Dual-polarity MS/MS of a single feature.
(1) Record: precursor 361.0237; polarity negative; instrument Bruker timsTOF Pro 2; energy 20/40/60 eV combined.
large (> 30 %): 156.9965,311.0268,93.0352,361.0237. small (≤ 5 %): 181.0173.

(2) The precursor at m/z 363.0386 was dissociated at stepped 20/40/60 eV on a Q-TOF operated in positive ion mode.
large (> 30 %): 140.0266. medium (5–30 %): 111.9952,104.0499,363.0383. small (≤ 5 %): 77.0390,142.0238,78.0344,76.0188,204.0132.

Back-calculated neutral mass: 362.0310 from 361.0237 as [M-H]-, 362.0313 from 363.0386 as [M+H]+.
FORMULA	C14H13ClF2N2O3S
FRAGMENTS	from the [M+H]+ precursor, 140.0266 C7H7ClN+, 111.9952 C5H3ClN+, 104.0499 C7H6N+
SMILES	CC(NS(=O)(=O)c1ccccc1OC(F)F)c1ccc(Cl)cn1
